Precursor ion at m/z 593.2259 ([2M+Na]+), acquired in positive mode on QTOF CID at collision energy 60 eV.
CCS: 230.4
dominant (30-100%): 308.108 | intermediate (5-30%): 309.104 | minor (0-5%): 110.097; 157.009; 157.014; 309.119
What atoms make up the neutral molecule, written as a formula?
C14H17F2NO3
Present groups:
amide, phenol, alcohol, benzene ring, pyrrolidine, aryl fluoride
Inferred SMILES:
O=C(c1cc(F)c(O)c(F)c1)N1CCCC1CCCO
